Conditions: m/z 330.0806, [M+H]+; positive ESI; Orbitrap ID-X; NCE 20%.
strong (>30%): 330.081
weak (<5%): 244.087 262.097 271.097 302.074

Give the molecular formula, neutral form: C18H11N5S. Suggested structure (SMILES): c1ccc(-c2cc(-c3nn4cnnc4s3)c3ccccc3n2)cc1.
